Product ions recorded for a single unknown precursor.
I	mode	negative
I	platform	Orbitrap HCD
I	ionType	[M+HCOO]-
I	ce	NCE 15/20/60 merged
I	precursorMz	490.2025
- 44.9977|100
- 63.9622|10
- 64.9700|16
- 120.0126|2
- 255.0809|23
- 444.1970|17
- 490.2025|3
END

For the [M+HCOO]- case the neutral comes to 490.2025 - 44.9982 = 445.2043 Da.
Formula: C23H31N3O4S, +1.7 ppm, RDBE 10 (one of 70 candidates at 5 ppm).
Consistent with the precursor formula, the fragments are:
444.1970 C23H30N3O4S-, loss of formic acid from the adduct (CH2O2)
255.0809 C11H15N2O3S-, loss of C13H17NO3
64.9700 HO2S-, loss of C24H31N3O4
63.9622 O2S-, loss of C24H32N3O4
Annotated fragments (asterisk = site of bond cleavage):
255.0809 *S(=O)(=O)N1CCN(c2ccccc2OC)CC1
Correct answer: COc1ccccc1N1CCN(S(=O)(=O)CCNC(=O)CCCc2ccccc2)CC1 with formula C23H31N3O4S
